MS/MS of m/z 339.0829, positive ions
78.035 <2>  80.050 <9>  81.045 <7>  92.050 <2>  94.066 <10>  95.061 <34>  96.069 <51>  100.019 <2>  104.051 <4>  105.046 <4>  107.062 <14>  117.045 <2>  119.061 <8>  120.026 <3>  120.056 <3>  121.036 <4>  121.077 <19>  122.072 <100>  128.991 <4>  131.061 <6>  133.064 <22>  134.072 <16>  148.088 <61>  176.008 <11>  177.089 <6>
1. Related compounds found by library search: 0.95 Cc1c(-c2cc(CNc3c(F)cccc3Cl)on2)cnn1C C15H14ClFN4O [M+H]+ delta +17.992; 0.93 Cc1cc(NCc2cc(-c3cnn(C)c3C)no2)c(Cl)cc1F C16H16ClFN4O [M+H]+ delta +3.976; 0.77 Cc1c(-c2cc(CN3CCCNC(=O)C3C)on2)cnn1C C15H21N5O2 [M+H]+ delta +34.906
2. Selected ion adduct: [M+H]+
3. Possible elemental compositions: C15H13ClF2N4O (+3.0 ppm), C9H14F4N2O7 (+5.6 ppm), C16H6N10 (-6.1 ppm), C9H16FN6O3PS (+8.9 ppm); 110 CHNOPSFCl formulas within 10 ppm
4. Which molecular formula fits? C15H13ClF2N4O
5. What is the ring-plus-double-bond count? 10
6. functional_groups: aniline nitrogen, benzene ring, pyrazole, aryl fluoride, aryl chloride
7. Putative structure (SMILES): Cc1c(-c2cc(CNc3c(F)cc(Cl)cc3F)on2)cnn1C
8. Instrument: Bruker timsTOF Pro 2
9. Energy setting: 60 eV
10. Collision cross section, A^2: 182.7
